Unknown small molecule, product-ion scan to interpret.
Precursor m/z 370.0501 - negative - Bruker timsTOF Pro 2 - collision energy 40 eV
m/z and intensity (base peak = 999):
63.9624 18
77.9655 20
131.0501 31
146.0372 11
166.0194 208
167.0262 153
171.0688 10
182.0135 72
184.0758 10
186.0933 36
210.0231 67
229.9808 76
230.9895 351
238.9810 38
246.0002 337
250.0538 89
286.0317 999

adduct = [M-H]-
neutral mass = 371.0570
precursor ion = C14H16ClF3NO3S-
fragments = 286.0317 C12H13ClNO3S-; 246.0002 C9H9ClNO3S-; 230.9895 C9H8ClO3S-; 167.0262 C9H8ClO-; 166.0194 C9H7ClO-
formula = C14H17ClF3NO3S
rdbe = 5
smiles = CCC(CC(F)(F)F)NS(=O)(=O)c1cc(Cl)c2c(c1)CC(C)O2
name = 7-chloro-2-methyl-N-(1,1,1-trifluoropentan-3-yl)-2,3-dihydro-1-benzofuran-5-sulfonamide
